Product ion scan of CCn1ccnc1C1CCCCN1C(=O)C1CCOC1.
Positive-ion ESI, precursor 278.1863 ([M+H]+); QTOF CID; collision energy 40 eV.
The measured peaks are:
- High (over 30%): 84.081 / 97.076 / 135.092 / 163.123
- Mid (5 to 30%): 69.045 / 107.061 / 109.076 / 111.092 / 121.076 / 180.150 / 278.186
